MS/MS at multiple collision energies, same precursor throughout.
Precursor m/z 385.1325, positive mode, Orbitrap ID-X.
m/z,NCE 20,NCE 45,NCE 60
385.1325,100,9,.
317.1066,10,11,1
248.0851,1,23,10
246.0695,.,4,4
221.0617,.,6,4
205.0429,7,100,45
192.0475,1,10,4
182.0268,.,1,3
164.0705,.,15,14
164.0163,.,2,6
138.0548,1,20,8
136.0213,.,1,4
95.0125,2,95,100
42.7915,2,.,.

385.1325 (C19H21N4O3S+) rules the low-energy spectrum, and 95.0125 (C5H3O2+) rules the high-energy one.
So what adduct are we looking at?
[M+H]+
What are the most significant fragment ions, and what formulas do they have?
317.1066 C15H17N4O2S+; 248.0851 C12H14N3OS+; 205.0429 C10H9N2OS+; 164.0705 C9H10NO2+; 138.0548 C7H8NO2+; 95.0125 C5H3O2+
Chemical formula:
C19H20N4O3S
Canonical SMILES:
Cn1c(N2CCN(C(=O)c3ccco3)CC2)nc2sc3c(c2c1=O)CCC3
